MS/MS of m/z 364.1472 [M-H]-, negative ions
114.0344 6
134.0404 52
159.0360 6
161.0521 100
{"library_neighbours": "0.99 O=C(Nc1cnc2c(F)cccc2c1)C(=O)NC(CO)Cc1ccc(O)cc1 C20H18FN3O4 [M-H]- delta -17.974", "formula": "C21H20FN3O2", "smiles": "CCc1ccc(CCNC(=O)C(=O)Nc2cnc3c(F)cccc3c2)cc1", "instrument": "Bruker timsTOF Pro 2", "collision_energy": "60 eV", "ccs": "197.7"}
